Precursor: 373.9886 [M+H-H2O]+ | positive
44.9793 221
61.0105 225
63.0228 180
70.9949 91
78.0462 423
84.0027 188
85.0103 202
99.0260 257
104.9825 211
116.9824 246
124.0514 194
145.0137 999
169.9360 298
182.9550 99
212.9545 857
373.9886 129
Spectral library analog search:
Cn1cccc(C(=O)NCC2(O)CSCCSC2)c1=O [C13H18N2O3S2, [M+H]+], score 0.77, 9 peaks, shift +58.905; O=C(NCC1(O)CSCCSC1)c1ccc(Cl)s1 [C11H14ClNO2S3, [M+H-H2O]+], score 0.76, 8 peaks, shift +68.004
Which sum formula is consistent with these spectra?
C14H18BrNO3S2
Unsaturation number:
6
Annotation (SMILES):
COc1ccc(Br)c(C(=O)NCC2(O)CSCCSC2)c1
Instrument:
Orbitrap ID-X, MSn scans merged into one pseudo-MS2
CE:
NCE 20/30/40/60 merged
